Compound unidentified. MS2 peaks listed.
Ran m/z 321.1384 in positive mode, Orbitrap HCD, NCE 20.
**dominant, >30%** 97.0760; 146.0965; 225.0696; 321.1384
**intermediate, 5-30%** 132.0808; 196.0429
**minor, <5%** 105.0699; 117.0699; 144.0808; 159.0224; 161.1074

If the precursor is [M+H]+, then M = 321.1384 - 1.0073 = 320.1311 Da.
formula_candidates=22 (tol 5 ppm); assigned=C15H20N4O2S; error=+1.3 ppm; rdbe=8
The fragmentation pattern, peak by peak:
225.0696 C10H13N2O2S+, loss of C5H8N2
196.0429 C9H10NO2S+, loss of C6H11N3
146.0965 C10H12N+, loss of C5H9N3O2S
132.0808 C9H10N+, loss of C6H11N3O2S
97.0760 C5H9N2+, loss of C10H12N2O2S
The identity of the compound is c1cccc2c1CC(CNS(=O)(=O)c1cn(C)nc1C)NC2, formula C15H20N4O2S.
